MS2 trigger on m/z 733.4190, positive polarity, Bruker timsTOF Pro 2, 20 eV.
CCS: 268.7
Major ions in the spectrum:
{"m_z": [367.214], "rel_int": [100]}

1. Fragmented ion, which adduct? [2M+H]+
2. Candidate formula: C21H26N4O2
3. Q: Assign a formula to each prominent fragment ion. 367.214 C21H27N4O2+
